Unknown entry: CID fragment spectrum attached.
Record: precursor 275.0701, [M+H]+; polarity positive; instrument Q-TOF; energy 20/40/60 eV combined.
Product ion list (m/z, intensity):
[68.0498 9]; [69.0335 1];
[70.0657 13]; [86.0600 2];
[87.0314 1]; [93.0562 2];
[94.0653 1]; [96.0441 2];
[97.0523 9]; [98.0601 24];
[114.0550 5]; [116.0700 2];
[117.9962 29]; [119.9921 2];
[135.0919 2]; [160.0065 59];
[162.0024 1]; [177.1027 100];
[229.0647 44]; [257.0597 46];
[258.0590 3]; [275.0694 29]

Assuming [M+H]+, what neutral mass results? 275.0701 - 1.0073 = 274.0628 Da.
10 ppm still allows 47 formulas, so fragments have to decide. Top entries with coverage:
C10H14N2O5S +1.8 ppm, 97%
C7H15FN2O6S -2.4 ppm, 80%
C8H16F2N2O2S2 +2.5 ppm, 96%
C11H16ClN2O2P -3.5 ppm, 81%
Top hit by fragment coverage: C10H14N2O5S [+1.8 ppm, RDBE 5]
Proposed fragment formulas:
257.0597 C10H13N2O4S+, loss of water (H2O)
229.0647 C9H13N2O3S+, loss of formic acid (or H2O + CO) (CH2O2)
160.0065 C5H6NO3S+, loss of C5H9NO2
117.9962 C3H4NO2S+, loss of C7H11NO3
98.0601 C5H8NO+, loss of C5H7NO4S
70.0657 C4H8N+, loss of C6H7NO5S; pyrrolinium (proline/pyrrolidine immonium)
68.0498 C4H6N+, loss of C6H9NO5S
On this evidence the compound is 1-[(3,5-dimethyl-1,2-oxazol-4-yl)sulfonyl]pyrrolidine-3-carboxylic acid (C10H14N2O5S), SMILES Cc1noc(C)c1S(=O)(=O)N1CCC(C(=O)O)C1.
